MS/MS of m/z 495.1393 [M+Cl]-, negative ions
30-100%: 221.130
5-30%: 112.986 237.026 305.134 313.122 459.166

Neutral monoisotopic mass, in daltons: 460.1700
Formulas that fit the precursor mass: C23H29ClN4O2S (-0.2 ppm), C20H32N2O6S2 (-0.6 ppm), C23H26ClF5N2 (-1.2 ppm), C18H30Cl2N8S (+1.7 ppm); 130 CHNOPSFCl formulas within 5 ppm
Molecular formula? C23H29ClN4O2S
Label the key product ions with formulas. 237.026 C11H10ClN2S-, 221.130 C12H17N2O2-
What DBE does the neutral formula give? 11
What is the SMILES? Cc1ncc(Cl)cc1NCc1ccc(C(=O)NC(CC2CCCC2)C(=O)NC2CC2)s1
Instrument: Orbitrap ID-X
CE: NCE 30%
